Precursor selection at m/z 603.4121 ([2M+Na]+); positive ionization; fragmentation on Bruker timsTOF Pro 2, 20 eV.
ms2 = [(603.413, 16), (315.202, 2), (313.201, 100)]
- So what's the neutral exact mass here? 290.2107
- State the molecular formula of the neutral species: C16H26N4O
- Fragment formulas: 313.201 C16H26N4NaO+
